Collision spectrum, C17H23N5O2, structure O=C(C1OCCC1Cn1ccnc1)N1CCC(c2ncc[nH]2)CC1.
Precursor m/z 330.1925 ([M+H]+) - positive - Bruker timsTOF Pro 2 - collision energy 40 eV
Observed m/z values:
83.050:234 135.092:413 150.103:191 152.119:201 178.098:371 180.114:169 208.109:376 262.155:999
Collision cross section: 171.4
